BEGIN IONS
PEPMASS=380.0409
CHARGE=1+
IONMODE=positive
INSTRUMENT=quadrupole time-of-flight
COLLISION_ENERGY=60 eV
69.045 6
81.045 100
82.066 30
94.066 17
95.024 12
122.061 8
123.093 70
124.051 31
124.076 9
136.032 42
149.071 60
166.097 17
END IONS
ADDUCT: [M+H]+
NEUTRAL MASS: 379.0332
FORMULA: C16H15BrFN3O2
PRECURSOR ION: C16H16BrFN3O2+
FRAGMENTS: 166.097 C8H12N3O+, 149.071 C8H9N2O+, 124.051 C5H6N3O+, 95.024 C4H3N2O+, 81.045 C4H5N2+
SMILES: C1CCCn2ncc(C(=O)NC3COc4cc(F)c(Br)cc43)c21
